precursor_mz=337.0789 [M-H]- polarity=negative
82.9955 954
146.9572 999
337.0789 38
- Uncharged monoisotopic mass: 338.0871
- Elemental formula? C14H18N4O2S2
- Major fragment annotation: 82.9955 C4H3S-
- Anyone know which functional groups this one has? sulfonamide, pyrrolidine, thiophene, pyrimidine
- Which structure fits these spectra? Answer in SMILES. Cc1nc(N2CCCC2)nc(C)c1NS(=O)(=O)c1cccs1
- Instrument: Orbitrap ID-X
- Which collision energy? NCE 45%
